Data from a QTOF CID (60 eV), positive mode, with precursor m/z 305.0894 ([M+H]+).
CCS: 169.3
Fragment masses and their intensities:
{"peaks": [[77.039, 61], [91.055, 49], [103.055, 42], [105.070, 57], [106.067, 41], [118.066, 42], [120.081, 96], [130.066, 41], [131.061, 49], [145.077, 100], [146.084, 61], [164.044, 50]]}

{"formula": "C14H16N4S2", "smiles": "Cc1cccc(Nc2nnc(SCCCC#N)s2)c1C", "name": "4-({5-[(2,3-dimethylphenyl)amino]-1,3,4-thiadiazol-2-yl}sulfanyl)butanenitrile"}
